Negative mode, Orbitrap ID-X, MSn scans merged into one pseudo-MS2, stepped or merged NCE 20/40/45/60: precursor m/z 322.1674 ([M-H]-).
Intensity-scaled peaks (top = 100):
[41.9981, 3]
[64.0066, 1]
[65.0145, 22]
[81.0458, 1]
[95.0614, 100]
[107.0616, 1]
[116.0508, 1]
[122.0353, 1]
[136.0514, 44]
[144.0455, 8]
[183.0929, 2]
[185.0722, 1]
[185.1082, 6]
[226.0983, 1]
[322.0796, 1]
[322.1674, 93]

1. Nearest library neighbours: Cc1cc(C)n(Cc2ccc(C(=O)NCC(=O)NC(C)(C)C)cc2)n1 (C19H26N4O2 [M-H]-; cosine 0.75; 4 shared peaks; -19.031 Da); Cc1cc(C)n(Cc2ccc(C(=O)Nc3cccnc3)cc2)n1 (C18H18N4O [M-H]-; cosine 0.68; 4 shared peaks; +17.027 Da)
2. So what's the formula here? C18H21N5O
3. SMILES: c1(NC(=O)c2cccc(Cn3nc(C)cc3C)c2)c(C)n[nH]c1C
